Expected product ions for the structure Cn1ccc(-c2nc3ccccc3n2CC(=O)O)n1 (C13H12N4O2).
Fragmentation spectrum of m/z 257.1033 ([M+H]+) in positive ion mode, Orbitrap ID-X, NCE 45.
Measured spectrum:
abundant [>30%]: 211.0978 / 213.1135 | less abundant [5-30%]: 53.0383 / 129.0445 / 131.0601 / 168.0681 / 169.0759 / 170.0703 / 170.0839 / 183.0916 / 184.0868 / 198.0898 / 199.0977 / 257.1032 | low abundance [<5%]: 83.0600 / 95.0600
